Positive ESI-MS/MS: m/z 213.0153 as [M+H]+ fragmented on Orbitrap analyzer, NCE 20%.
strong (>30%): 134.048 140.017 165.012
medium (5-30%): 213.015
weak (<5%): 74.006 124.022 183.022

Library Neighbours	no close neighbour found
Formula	C8H8N2OS2
Fragments	165.012 C7H5N2OS+; 140.017 C6H6NOS+; 74.006 C2H4NS+
Neutral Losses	CH4S (methanethiol) to 165.012
Smiles	CSC1=N[S+]([O-])c2ccccc2N1
